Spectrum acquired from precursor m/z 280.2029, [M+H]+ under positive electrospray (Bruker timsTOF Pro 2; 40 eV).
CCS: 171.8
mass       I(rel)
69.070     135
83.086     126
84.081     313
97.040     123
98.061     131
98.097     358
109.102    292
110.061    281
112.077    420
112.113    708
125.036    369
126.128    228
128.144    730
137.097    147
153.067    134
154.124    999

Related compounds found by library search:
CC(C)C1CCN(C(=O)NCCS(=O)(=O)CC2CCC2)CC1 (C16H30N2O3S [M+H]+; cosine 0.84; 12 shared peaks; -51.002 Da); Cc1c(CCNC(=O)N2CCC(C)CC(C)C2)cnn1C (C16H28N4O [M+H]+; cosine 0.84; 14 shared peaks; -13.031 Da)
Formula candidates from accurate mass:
C14H30ClNO2 (-3.2 ppm), C15H25N3O2 (+3.4 ppm), C12H29N3O2S (-8.7 ppm); 9 CHNOPSFCl formulas within 10 ppm
Identify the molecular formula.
C15H25N3O2
How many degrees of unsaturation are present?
5
Structure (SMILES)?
CC1(C)CCCN(C(=O)NCc2cc(CC)no2)CC1
